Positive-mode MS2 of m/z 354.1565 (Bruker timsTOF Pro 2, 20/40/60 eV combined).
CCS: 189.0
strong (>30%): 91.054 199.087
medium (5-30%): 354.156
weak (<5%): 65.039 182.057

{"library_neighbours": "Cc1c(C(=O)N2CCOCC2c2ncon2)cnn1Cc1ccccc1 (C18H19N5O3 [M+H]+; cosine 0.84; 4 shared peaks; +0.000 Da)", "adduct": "[M+H]+", "formula": "C18H19N5O3", "fragments": "199.087 C12H11N2O+; 182.057 C7H8N3O3+; 91.054 C7H7+", "name": "7-(1-benzyl-5-methyl-1H-pyrazole-4-carbonyl)-1,3,7-triazaspiro[4.4]nonane-2,4-dione", "smiles": "Cc1c(C(=O)N2CCC3(C2)NC(=O)NC3=O)cnn1Cc1ccccc1"}
